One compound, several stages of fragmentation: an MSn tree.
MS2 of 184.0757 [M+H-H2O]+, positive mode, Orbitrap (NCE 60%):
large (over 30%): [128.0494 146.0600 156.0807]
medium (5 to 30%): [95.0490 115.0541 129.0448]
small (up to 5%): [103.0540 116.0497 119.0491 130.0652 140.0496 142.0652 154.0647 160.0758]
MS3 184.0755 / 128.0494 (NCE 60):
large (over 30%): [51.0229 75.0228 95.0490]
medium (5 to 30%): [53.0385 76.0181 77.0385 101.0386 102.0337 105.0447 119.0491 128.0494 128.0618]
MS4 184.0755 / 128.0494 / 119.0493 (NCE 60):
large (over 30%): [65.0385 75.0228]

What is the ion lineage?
C12H10NO+, minus C3H4O gives C9H6N+
1. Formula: C12H11NO2
2. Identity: 2-quinolinepropanoic acid
3. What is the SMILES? O=C(O)CCc1ccc2ccccc2n1
